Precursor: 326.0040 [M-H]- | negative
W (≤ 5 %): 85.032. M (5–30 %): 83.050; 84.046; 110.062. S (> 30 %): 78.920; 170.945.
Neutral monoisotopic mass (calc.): 327.0106. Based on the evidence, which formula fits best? C13H14BrNO4. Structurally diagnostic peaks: 78.920 = bromide. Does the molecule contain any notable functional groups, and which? carboxylic acid, amide, benzene ring, aryl bromide. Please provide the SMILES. c1cc(Br)ccc1OC(CNC(=O)C1CC1)C(=O)O. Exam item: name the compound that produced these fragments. 2-(4-bromophenoxy)-3-(cyclopropylformamido)propanoic acid. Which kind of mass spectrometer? Bruker timsTOF Pro 2. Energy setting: 60 eV. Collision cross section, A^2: 171.8.
